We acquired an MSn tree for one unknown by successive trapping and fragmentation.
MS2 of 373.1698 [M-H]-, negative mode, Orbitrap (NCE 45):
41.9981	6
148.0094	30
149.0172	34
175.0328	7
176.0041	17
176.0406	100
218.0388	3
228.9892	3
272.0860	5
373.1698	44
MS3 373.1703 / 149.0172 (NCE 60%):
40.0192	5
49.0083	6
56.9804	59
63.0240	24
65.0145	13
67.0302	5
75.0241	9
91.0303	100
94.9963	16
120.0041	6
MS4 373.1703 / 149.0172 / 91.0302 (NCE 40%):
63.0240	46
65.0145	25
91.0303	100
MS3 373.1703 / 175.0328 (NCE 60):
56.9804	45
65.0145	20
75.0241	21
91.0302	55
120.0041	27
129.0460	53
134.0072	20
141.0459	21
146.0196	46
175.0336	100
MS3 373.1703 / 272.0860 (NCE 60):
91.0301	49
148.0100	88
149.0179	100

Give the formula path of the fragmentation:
C19H25N4O2S-, minus C12H20N2O2 gives C7H5N2S-, minus C2H2S gives C5H3N2-
C19H25N4O2S-, minus C5H11NO gives C14H14N3OS-
Question: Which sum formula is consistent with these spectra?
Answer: C19H26N4O2S
Question: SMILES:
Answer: O1CCN(C2(C(C)NC(=O)c3ccc(-c4ccn[nH]4)s3)CCCC2)CC1
